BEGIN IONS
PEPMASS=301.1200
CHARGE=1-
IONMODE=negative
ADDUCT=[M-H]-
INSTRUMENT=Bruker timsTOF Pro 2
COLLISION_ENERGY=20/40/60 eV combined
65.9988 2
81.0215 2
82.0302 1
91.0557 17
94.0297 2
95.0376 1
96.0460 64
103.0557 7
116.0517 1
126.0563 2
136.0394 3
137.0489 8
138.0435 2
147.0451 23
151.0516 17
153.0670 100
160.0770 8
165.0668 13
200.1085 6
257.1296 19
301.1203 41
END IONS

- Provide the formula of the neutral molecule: C16H18N2O4
- How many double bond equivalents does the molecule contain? 9
- Elucidated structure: Cc1noc(C)c1C(=O)N(C)C(Cc1ccccc1)C(=O)O
